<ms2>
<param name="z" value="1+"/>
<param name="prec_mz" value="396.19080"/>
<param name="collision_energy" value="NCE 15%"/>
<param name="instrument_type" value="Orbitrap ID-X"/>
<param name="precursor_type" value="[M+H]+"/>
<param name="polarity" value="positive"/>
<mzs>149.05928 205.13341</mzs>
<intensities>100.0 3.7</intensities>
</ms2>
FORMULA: C22H25N3O4
FRAGMENTS: 205.13341 C12H17N2O+, 149.05928 C9H9O2+
RDBE: 12
SMILES: O=C(NCc1ccc2c(c1)OCCO2)NC1CCN(C(=O)c2ccccc2)CC1
